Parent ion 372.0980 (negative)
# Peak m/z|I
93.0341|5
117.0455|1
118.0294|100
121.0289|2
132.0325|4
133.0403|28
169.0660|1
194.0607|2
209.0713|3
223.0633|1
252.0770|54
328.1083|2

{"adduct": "[M-H]-", "neutral_mass": "373.1063", "candidate_formulas": "C13H25ClFN3O2S2 (-2.1 ppm), C21H15N3O4 (-2.6 ppm), C11H19ClF3N7S (-2.8 ppm), C17H11N9O2 (+4.6 ppm), C14H21ClN5O3P (-4.8 ppm); 56 CHNOPSFCl formulas within 5 ppm", "formula": "C21H15N3O4", "fragments": "252.0770 C14H10N3O2-, 93.0341 C6H5O-", "class": "Organoheterocyclic compounds > Azoles > Triazoles", "smiles": "O=C(O)c1ccc(-n2nc(-c3ccccc3O)nc2-c2ccccc2O)cc1", "name": "Deferasirox", "instrument": "Orbitrap ID-X", "collision_energy": "NCE 60"}
